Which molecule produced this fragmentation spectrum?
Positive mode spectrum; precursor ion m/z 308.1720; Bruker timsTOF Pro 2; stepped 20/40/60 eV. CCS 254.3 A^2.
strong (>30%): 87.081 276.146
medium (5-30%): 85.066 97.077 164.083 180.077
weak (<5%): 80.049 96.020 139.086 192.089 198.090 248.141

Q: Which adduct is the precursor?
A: [M+H]+
Q: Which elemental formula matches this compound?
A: C14H21N5O3
Q: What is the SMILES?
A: CCC(C)(OC)c1noc(-c2cn(C3CCOCC3)nn2)n1
Q: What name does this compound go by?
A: 3-(2-methoxybutan-2-yl)-5-[1-(oxan-4-yl)-1H-1,2,3-triazol-4-yl]-1,2,4-oxadiazole
